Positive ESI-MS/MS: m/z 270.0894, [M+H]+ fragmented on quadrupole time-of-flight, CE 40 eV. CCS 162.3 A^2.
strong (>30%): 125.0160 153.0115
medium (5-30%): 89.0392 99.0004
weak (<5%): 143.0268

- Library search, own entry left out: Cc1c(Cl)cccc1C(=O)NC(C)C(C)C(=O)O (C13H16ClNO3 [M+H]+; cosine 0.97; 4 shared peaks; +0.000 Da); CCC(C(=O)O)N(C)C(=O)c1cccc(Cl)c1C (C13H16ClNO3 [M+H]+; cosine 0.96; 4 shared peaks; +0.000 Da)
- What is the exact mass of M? 269.0819
- Formula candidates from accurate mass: C13H16ClNO3 (+0.9 ppm), C14H11F4N (-2.4 ppm), C8H16FN3O4S (-9.0 ppm); 24 CHNOPSFCl formulas within 10 ppm
- Formula: C13H16ClNO3
- Looking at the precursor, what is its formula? C13H17ClNO3+
- Which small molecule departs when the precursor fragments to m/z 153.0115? C5H11NO2
- What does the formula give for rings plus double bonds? 6
- What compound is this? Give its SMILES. Cc1cc(Cl)cc(C(=O)NC(C(=O)O)C(C)C)c1
